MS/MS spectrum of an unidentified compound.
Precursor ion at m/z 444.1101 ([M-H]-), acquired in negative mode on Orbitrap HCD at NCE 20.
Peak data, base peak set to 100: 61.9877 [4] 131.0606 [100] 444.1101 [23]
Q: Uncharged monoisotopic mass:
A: 445.1185
Q: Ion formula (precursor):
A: C20H20Cl2N7O-
Q: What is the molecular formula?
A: C20H21Cl2N7O
Q: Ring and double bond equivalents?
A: 13
Q: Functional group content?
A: tertiary amine, urea, benzene ring, piperazine, aryl chloride
Q: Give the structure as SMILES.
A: Cc1ccc(-n2nnnc2CN2CCN(C(=O)Nc3ccc(Cl)c(Cl)c3)CC2)cc1
